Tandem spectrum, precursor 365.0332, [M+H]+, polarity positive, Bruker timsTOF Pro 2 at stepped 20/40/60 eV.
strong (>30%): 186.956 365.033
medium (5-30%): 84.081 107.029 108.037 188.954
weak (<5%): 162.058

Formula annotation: C13H18BrFN2O2S. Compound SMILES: CS(=O)(=O)N1CCC(NCc2ccc(F)cc2Br)CC1. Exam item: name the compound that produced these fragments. N-[(2-bromo-4-fluorophenyl)methyl]-1-methanesulfonylpiperidin-4-amine.
